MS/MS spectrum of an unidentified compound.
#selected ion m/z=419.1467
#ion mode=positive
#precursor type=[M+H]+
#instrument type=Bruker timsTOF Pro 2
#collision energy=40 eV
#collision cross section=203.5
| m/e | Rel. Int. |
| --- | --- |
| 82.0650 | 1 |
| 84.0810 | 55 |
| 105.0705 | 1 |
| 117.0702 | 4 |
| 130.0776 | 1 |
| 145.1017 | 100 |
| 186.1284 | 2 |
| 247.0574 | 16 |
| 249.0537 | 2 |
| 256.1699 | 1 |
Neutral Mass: 418.1385
Precursor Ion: C21H27N2O3S2+
Fragments: 145.1017 C11H13+; 117.0702 C9H9+; 84.0810 C5H10N+
Formula: C21H26N2O3S2
Rdbe: 10
Smiles: O=S(=O)(NC1CCN(C(=O)Cc2ccc3c(c2)CCCC3)CC1)c1cccs1
